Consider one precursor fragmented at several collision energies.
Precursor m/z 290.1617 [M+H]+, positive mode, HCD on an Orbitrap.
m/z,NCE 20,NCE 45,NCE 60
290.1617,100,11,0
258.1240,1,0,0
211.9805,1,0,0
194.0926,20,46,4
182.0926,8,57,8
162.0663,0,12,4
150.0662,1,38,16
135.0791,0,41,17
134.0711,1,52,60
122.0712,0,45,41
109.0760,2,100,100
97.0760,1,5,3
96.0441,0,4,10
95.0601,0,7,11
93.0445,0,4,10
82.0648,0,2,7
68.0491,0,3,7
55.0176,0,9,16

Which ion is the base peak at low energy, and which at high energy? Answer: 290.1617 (C14H20N5O2+) and 109.0760 (C6H9N2+), respectively.
Q: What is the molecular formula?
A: C14H19N5O2
Q: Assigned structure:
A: COC(=O)C1CCc2nnc(Cn3nc(C)cc3C)n2C1
